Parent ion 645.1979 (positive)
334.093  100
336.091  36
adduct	[2M+Na]+
neutral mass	311.1037
formula	C14H18ClN3O3
precursor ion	C28H36Cl2N6NaO6+
instrument	Bruker timsTOF Pro 2
collision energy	40 eV
ccs	234.9
